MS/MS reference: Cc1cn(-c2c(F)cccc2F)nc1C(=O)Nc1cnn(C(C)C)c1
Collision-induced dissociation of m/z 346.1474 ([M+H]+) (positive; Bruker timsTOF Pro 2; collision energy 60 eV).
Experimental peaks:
221.0528/0.98;193.0581/0.05;173.0516/0.33;166.0471/0.20;164.0342/0.09;153.0441/0.19;148.0316/0.12;146.0406/0.10;140.0313/1.00;120.0250/0.23;113.0204/0.05;100.0185/0.06
CCS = 189.3
